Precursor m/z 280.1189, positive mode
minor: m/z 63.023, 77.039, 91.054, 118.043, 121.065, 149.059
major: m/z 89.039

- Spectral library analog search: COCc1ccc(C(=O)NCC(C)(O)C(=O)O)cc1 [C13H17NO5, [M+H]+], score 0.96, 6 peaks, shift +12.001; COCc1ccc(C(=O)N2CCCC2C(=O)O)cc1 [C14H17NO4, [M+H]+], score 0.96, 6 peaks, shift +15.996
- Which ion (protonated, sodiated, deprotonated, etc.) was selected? [M+H]+
- What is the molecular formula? C14H17NO5
- Any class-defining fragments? 91.054 = benzyl/tropylium
- What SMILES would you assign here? COCc1ccc(C(=O)N2CCOCC2C(=O)O)cc1
- Instrument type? Bruker timsTOF Pro 2
- Energy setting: 60 eV
- CCS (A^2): 163.7
